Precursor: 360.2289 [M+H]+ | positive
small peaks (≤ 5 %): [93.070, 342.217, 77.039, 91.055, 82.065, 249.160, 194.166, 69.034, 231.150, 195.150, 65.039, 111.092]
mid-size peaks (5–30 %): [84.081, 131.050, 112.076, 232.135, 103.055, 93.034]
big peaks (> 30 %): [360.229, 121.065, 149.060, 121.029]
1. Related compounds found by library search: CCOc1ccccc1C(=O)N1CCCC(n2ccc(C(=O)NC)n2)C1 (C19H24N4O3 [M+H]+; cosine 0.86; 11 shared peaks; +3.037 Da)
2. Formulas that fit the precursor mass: C15H32F3N3OS (-0.5 ppm), C11H31FN7O3P (+1.7 ppm), C20H29N3O3 (+2.0 ppm), C19H34ClNO3 (-3.1 ppm), C25H29NO (-9.2 ppm); 28 CHNOPSFCl formulas within 10 ppm
3. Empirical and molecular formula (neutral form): C20H29N3O3
4. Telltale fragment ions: 77.039 = phenyl
5. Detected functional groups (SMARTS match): amide, tertiary amine, benzene ring, pyrrolidine
6. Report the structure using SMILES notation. CCOc1ccccc1C(=O)NCC1(NC(=O)C2CCN(C)C2)CCC1
7. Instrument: Bruker timsTOF Pro 2
8. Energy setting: 20/40/60 eV combined
9. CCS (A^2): 193.0
